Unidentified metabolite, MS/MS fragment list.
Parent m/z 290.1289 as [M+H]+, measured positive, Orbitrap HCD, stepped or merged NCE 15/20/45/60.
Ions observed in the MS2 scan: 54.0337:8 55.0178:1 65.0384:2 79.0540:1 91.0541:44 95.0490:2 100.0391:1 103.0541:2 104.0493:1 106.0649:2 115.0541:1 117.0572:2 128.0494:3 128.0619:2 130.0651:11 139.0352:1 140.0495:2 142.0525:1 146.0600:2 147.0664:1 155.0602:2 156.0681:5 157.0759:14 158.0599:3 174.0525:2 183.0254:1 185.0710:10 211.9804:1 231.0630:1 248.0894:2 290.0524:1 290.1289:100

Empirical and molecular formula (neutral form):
C18H15N3O
Detected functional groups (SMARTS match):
amide, benzene ring
Inferred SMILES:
O=C(NCc1ccccc1)c1cnnc(-c2ccccc2)c1
